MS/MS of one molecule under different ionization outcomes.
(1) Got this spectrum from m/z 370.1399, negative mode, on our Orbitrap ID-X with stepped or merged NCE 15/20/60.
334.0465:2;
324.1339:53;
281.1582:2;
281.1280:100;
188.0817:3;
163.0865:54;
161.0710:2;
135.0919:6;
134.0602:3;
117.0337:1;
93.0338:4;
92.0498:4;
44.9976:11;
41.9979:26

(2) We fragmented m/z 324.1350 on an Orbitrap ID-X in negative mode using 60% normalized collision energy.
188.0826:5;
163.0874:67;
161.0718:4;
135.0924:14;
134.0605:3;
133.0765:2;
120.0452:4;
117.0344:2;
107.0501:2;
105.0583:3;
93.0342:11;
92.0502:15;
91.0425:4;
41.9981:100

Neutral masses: 325.1417 from 370.1399 as [M+HCOO]-; 325.1423 from 324.1350 as [M-H]-.
{"formula": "C18H19N3O3", "fragments": "from the [M-H]- precursor, 163.0874 C9H11N2O-; 135.0924 C8H11N2-; 93.0342 C6H5O-; 92.0502 C6H6N-; 41.9981 CNO-", "smiles": "c1ccc(C(=O)N(C)C)cc1NC(=O)NC1COc2ccccc21"}
